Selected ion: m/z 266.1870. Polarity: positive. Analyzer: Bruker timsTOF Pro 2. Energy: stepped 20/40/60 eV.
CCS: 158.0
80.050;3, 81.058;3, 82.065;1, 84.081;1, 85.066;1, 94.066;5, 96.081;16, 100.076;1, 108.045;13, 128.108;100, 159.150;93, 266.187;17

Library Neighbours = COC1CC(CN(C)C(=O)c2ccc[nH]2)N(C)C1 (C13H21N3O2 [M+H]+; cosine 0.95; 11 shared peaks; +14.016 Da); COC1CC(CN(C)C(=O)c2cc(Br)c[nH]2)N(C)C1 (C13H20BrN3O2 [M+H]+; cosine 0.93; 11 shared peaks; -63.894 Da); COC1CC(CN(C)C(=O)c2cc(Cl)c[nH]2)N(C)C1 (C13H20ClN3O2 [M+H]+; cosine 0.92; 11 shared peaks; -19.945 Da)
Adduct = [M+H]+
Formula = C14H23N3O2
Fragments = 159.150 C8H19N2O+, 128.108 C7H14NO+, 108.045 C6H6NO+, 96.081 C6H10N+, 94.066 C6H8N+, 80.050 C5H6N+
Smiles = COC1CC(CN(C)C(=O)c2[nH]ccc2C)N(C)C1
